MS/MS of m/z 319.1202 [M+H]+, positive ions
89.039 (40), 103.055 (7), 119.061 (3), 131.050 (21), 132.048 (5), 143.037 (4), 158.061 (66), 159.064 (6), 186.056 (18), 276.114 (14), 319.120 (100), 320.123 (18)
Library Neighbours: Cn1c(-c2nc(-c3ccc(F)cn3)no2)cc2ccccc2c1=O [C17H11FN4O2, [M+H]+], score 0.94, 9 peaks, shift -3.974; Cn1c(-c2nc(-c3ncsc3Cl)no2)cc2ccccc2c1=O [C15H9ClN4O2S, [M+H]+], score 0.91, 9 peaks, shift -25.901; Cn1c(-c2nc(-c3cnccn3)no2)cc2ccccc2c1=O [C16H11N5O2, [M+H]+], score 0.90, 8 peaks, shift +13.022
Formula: C18H14N4O2
Groups: benzene ring, pyridine
Smiles: Cc1cccnc1-c1noc(-c2cc3ccccc3c(=O)n2C)n1
Instrument: Bruker timsTOF Pro 2
Collision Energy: 20/40/60 eV combined
